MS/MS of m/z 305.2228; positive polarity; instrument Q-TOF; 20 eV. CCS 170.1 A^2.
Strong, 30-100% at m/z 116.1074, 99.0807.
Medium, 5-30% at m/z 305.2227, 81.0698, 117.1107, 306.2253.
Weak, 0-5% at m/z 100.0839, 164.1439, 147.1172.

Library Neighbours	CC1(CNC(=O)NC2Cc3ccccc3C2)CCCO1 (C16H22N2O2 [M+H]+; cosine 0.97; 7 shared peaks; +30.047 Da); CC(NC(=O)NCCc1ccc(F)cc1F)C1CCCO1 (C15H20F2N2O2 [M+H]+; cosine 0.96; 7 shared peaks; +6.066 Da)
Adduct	[M+H]+
Candidate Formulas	C18H28N2O2 (+1.5 ppm), C17H33ClO2 (-4.6 ppm), C16H27F3N2 (+9.5 ppm); 9 CHNOPSFCl formulas within 10 ppm
Formula	C18H28N2O2
Fragments	116.1074 C6H14NO+, 99.0807 C6H11O+, 81.0698 C6H9+
Rdbe	6
Smiles	Cc1ccccc1C(C)(C)CNC(=O)NC1CCCOCC1
Name	3-[2-methyl-2-(2-methylphenyl)propyl]-1-(oxepan-4-yl)urea
